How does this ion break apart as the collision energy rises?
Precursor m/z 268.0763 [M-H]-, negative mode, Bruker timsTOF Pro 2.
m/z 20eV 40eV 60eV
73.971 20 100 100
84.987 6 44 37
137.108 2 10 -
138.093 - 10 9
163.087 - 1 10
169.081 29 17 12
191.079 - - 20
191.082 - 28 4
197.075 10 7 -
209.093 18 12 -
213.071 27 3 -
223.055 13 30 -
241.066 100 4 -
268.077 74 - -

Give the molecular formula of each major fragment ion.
241.066 C10H13N2O3S-, 223.055 C10H11N2O2S-, 84.987 C2HN2S-
What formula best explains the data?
C11H15N3O3S
Predicted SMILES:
O=C(O)CCC1CCCCN1C(=O)c1cnsn1
